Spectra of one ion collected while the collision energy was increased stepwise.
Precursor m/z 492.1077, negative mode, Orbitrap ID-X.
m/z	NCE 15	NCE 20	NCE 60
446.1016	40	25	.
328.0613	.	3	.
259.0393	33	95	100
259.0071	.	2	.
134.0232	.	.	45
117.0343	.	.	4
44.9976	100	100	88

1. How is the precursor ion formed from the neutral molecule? [M+HCOO]-
2. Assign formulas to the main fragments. 446.1016 C23H17ClN5O3-; 259.0393 C12H8ClN4O-
3. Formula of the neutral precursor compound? C23H18ClN5O3
4. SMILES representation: O=C(NCCn1ncc2c(=O)n(Cc3cccc(Cl)c3)cnc21)c1cc2ccccc2o1
